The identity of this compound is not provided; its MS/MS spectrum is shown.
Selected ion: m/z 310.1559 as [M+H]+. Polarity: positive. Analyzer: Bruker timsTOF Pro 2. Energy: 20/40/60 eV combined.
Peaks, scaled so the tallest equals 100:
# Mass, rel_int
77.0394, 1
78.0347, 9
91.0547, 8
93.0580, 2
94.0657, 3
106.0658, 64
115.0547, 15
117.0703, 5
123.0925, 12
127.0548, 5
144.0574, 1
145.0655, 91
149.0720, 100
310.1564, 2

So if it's [M+H]+, the molecule itself is 310.1559 - 1.0073 = 309.1486 Da.
Formula: C18H19N3O2, +2.9 ppm, RDBE 11 (one of 26 candidates at 10 ppm).
Fragment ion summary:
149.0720 C8H9N2O+, loss of C10H11NO
145.0655 C10H9O+, loss of C8H11N3O
123.0925 C7H11N2+, loss of C11H9NO2
115.0547 C9H7+, loss of C9H13N3O2
106.0658 C7H8N+, loss of C11H12N2O2
91.0547 C7H7+, loss of C11H13N3O2
78.0347 C5H4N+, loss of C13H16N2O2
Output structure Cc1c(CNC(=O)NCCc2ccccn2)oc2ccccc12, formula C18H19N3O2.
